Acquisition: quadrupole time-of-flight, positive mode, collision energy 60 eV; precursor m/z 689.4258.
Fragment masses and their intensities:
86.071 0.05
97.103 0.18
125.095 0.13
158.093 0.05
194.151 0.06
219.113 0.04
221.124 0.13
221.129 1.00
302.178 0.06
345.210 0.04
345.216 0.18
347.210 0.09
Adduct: [2M+H]+
Fragments: 345.216 C20H29N2O3+; 221.129 C12H17N2O2+; 97.103 C7H13+
Formula: C20H28N2O3
Rdbe: 8
Smiles: c1cc(CN2CCN(C(=O)CC3CCCCC3)CC2)ccc1C(=O)O
